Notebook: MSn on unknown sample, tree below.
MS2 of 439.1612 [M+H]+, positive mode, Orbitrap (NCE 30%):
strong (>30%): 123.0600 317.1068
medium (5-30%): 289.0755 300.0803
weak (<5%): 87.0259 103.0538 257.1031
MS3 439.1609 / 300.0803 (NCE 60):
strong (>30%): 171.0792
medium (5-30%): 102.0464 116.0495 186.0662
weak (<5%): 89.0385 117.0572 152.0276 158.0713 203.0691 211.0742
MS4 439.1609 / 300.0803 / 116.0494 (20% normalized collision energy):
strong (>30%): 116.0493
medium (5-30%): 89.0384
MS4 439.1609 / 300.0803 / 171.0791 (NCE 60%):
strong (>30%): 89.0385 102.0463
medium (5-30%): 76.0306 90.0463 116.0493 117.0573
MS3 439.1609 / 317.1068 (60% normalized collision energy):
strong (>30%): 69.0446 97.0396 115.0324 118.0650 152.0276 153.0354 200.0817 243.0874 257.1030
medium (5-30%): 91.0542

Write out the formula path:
C23H24FN4O2S+, minus C8H10FN gives C15H14N3O2S+, minus C7H8N2O2S gives C8H6N+
C23H24FN4O2S+, minus C8H10FN gives C15H14N3O2S+, minus C5H5O2S gives C10H9N3+
C23H24FN4O2S+, minus C8H7F gives C15H17N4O2S+
{"formula": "C23H23FN4O2S", "smiles": "CC(NC(=O)c1ccc(Oc2nccnc2N2CCSCC2)cc1)c1ccc(F)cc1"}
